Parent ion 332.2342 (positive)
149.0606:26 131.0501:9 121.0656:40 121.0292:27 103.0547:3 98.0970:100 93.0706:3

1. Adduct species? [M+H]+
2. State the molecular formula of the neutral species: C19H29N3O2
3. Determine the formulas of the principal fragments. 149.0606 C9H9O2+, 131.0501 C9H7O+, 121.0656 C8H9O+, 121.0292 C7H5O2+, 98.0970 C6H12N+
4. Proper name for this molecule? 1-(2-ethoxybenzoyl)-4-[(piperidin-4-yl)methyl]piperazine
5. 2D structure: CCOc1ccccc1C(=O)N1CCN(CC2CCNCC2)CC1
6. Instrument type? Bruker timsTOF Pro 2
7. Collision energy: 40 eV
8. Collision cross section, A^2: 173.2
